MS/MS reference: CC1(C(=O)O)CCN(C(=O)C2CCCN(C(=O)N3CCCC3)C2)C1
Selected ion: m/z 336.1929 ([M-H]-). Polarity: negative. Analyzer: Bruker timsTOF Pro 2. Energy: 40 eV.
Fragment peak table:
Peak m/z: 98.061 110.061 128.072 139.089 153.067 166.124 181.135 194.130 224.141 263.178 292.203 306.182 336.192
Relative: 12.3 3.9 28.2 5.3 3.0 12.7 32.1 2.2 73.3 3.0 100.0 2.9 7.7
label: [C5H8NO-] [C6H8NO-] [C6H10NO2-] [C7H11N2O-] [C7H9N2O2-] [C10H16NO-] [C10H17N2O-] [C10H16N3O-] [C11H18N3O2-] [C15H23N2O2-] [C16H26N3O2-] [C16H24N3O3-] [C17H26N3O4-]
Ion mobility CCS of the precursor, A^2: 191.3
